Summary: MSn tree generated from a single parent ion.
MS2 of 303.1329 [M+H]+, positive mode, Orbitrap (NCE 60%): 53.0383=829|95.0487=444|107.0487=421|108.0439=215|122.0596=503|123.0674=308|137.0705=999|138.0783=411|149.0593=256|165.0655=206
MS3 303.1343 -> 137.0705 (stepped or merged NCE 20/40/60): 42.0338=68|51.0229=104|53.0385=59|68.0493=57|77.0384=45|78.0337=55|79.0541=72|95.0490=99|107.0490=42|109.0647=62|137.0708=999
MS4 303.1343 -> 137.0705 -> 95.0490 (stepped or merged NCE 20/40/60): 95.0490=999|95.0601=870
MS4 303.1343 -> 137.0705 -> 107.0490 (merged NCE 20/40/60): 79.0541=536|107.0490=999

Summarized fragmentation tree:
C16H19N2O4+ -(C9H10O3)-> C7H9N2O+ -(CH2N2)-> C6H7O+
C16H19N2O4+ -(C9H10O3)-> C7H9N2O+ -(H2N2)-> C7H7O+
Question: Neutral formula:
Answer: C16H18N2O4
Question: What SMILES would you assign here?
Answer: COc1ccc(OCC(=O)NN=C(C)c2ccc(C)o2)cc1
